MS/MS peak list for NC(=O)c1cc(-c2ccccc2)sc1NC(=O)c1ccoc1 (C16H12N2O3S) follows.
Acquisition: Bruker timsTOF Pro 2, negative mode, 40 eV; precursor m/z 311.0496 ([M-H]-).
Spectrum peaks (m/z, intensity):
92.013:55,
110.024:188,
123.001:40,
126.986:43,
140.051:258,
165.046:38,
172.023:92,
173.030:641,
174.038:712,
183.055:80,
198.026:41,
200.017:752,
264.036:151,
265.044:1000,
268.044:160,
293.038:548
